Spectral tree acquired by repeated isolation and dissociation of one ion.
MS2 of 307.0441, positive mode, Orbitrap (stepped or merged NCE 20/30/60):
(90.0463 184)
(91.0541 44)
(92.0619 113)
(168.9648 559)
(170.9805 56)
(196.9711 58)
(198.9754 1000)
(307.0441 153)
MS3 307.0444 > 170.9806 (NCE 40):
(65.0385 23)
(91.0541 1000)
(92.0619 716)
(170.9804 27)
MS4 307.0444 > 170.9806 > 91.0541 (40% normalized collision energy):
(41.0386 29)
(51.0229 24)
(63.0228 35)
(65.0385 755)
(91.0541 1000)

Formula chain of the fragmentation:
C14H16BrN2O+ -(C7H8N2O)-> C7H8Br+ -(BrH)-> C7H7+
Fragmented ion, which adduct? [M+H]+. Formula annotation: C14H15BrN2O. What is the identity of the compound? 1-(5-bromo-2-methoxyphenyl)-N-(pyridin-2-ylmethyl)methanamine. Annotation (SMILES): COc1ccc(Br)cc1CNCc1ccccn1.
